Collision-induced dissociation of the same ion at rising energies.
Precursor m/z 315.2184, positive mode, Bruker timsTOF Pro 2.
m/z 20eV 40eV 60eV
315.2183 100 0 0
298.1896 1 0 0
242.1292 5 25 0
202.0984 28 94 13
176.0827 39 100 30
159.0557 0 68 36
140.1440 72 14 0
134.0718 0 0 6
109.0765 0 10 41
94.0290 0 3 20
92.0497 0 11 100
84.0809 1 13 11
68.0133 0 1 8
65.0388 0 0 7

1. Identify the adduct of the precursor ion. [M+H]+
2. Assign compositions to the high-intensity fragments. 242.1292 C14H16N3O+; 202.0984 C11H12N3O+; 176.0827 C9H10N3O+; 159.0557 C9H7N2O+; 140.1440 C9H18N+; 84.0809 C5H10N+
3. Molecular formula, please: C18H26N4O
4. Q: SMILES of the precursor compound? Cc1ccc2nc(NC3CC(C)(C)NC(C)(C)C3)cc(=O)n2c1
5. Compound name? 7-methyl-2-[(2,2,6,6-tetramethylpiperidin-4-yl)amino]-4H-pyrido[1,2-a]pyrimidin-4-one
